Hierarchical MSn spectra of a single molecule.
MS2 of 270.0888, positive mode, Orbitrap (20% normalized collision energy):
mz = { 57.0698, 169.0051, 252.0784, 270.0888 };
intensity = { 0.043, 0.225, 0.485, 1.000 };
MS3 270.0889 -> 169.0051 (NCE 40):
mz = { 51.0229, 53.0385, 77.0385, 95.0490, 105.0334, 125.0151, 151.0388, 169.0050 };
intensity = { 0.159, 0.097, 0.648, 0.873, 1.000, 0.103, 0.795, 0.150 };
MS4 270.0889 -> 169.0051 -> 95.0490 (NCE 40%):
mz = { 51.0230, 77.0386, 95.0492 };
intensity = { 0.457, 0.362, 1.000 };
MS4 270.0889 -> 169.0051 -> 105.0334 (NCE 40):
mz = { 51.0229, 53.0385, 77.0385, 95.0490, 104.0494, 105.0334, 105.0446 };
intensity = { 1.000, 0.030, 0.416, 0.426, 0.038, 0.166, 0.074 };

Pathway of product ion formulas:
C13H17ClNO3+ -(C5H11NO)-> C8H6ClO2+ -(CHClO)-> C7H5O+
{"adduct": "[M+H]+", "formula": "C13H16ClNO3", "smiles": "CC(C)(C)C(=O)NCc1ccc(Cl)c(C(=O)O)c1"}
